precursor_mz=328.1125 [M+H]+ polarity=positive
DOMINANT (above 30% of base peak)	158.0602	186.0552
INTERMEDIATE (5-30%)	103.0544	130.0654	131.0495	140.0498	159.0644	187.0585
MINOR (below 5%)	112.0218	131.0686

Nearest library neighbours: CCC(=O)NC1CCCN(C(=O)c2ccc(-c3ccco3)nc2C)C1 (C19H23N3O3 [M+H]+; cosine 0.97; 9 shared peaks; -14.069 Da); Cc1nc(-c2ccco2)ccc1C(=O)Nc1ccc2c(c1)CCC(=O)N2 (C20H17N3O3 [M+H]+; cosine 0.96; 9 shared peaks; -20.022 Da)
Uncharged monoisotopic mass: 327.1041
Composition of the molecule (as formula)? C17H17N3O2S
Fragment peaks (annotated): 186.0552 C11H8NO2+; 158.0602 C10H8NO+; 140.0498 C10H6N+; 130.0654 C9H8N+; 112.0218 C5H6NS+
In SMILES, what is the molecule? C(=O)(c1ccc(-c2ccco2)nc1C)N(C)Cc1csc(C)n1
Instrument: Bruker timsTOF Pro 2
Which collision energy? 40 eV
CCS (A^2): 177.3
